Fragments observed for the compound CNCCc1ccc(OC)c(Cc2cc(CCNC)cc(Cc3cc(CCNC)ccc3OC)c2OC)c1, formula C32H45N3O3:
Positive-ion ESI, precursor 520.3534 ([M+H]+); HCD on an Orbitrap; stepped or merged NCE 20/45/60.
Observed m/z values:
[91.0539,143] C7H7+,[93.0571,917],[94.0604,248],[119.0855,213] C9H11+,[135.0804,248] C9H11O+,[146.0964,179] C10H12N+,[147.0805,411] C10H11O+,[149.0961,1000] C10H13O+,[161.0960,183] C11H13O+,[176.1071,150] C11H14NO+,[178.1228,532] C11H16NO+,[520.3540,219] C32H46N3O3+
